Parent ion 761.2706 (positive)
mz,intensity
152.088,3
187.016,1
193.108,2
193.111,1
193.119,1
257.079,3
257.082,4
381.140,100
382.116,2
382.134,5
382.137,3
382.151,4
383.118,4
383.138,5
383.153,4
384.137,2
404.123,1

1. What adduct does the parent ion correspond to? [2M+H]+
2. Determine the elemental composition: C17H21FN4O3S
3. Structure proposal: CC1CN(S(=O)(=O)c2cnn3c2OCCC3)CCN1c1ccccc1F
4. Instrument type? Bruker timsTOF Pro 2
5. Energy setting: 40 eV
6. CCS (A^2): 267.0
